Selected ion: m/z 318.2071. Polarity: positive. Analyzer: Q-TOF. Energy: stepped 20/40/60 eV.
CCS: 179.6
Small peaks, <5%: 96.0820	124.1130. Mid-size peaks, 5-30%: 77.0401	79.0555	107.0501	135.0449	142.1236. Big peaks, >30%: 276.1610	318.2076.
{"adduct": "[M+H]+", "precursor_ion": "C19H28NO3+", "neutral_losses": "C3H6 (propene) to 276.1610", "diagnostic_ions": "77.0401 = phenyl", "formula": "C19H27NO3", "name": "1-{7-oxa-2-azaspiro[4.5]decan-2-yl}-2-[2-(propan-2-yloxy)phenyl]ethan-1-one", "smiles": "CC(C)Oc1ccccc1CC(=O)N1CCC2(CCCOC2)C1"}
